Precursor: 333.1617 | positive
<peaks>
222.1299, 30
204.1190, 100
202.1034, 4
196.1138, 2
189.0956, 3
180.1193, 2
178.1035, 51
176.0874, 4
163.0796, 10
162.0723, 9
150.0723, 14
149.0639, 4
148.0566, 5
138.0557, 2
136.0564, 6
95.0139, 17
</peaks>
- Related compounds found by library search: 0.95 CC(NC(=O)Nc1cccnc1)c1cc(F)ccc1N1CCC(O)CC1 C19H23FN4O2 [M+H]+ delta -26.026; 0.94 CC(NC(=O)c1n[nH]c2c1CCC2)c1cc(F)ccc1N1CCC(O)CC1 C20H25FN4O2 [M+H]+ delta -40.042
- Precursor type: [M+H]+
- Deduce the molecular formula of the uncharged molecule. C18H21FN2O3
- Parent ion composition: C18H22FN2O3+
- Which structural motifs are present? amide; alcohol; aniline nitrogen; benzene ring; piperidine; furan; aryl fluoride
- SMILES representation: CC(NC(=O)c1ccco1)c1cc(F)ccc1N1CCC(O)CC1
- Instrument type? Bruker timsTOF Pro 2
- Collision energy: 40 eV
- Collision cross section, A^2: 177.7
